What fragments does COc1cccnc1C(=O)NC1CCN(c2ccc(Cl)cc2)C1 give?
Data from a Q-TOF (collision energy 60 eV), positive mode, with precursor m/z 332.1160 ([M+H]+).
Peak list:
78.0345;1.000 108.0449;0.090
111.0002;0.365 117.0578;0.073
138.0110;0.264 140.0268;0.111
143.0735;0.065 180.0578;0.091
CCS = 178.8
